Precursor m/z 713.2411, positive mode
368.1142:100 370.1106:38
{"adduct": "[2M+Na]+", "formula": "C18H20ClN3O2", "instrument": "Bruker timsTOF Pro 2", "collision_energy": "20/40/60 eV combined", "ccs": "246.9"}
